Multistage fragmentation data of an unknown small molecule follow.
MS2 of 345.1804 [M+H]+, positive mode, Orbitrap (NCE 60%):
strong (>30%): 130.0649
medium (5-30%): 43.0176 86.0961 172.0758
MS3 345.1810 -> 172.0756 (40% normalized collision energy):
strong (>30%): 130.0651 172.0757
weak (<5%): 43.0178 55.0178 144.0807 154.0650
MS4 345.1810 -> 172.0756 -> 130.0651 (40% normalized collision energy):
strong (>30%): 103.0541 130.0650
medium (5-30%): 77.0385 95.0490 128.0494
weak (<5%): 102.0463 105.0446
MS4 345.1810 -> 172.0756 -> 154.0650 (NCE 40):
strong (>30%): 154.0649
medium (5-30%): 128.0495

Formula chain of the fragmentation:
C19H25N2O4+ -(C8H15NO3)-> C11H10NO+ -(C2H2O)-> C9H8N+
C19H25N2O4+ -(C8H15NO3)-> C11H10NO+ -(H2O)-> C11H8N+
FORMULA: C19H24N2O4
SMILES: CC(=O)c1cn(CCC(=O)NC(CC(C)C)C(=O)O)c2ccccc12
